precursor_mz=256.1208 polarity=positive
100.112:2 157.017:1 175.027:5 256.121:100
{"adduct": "[M+H]+", "neutral_mass": "255.1138", "candidate_formulas": "C12H18ClN3O (-1.2 ppm), C10H14FN5O2 (+1.5 ppm), C7H15F2N5O3 (-3.0 ppm); 6 CHNOPSFCl formulas within 5 ppm", "formula": "C12H18ClN3O", "precursor_ion": "C12H19ClN3O+", "groups": "amide; pyrazole; aryl chloride", "smiles": "CCc1n[nH]c(C(=O)N2CCCCCC2)c1Cl", "name": "1-(4-chloro-3-ethyl-1H-pyrazole-5-carbonyl)azepane", "instrument": "Orbitrap ID-X", "collision_energy": "NCE 15"}
